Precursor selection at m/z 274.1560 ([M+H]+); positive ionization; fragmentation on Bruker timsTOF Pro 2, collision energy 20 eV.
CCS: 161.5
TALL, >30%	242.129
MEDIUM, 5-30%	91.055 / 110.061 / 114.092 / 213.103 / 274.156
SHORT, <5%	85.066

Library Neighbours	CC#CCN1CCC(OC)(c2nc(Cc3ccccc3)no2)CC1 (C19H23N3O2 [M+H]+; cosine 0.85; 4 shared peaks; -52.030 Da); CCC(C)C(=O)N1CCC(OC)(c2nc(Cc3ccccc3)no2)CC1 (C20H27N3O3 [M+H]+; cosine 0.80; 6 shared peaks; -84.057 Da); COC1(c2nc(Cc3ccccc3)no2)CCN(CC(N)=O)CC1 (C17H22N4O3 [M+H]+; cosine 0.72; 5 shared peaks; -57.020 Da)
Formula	C15H19N3O2
Fragments	242.129 C14H16N3O+, 213.103 C13H13N2O+, 114.092 C6H12NO+, 91.055 C7H7+, 85.066 C5H9O+
Smiles	C1CNCCC1(OC)c1nc(Cc2ccccc2)no1
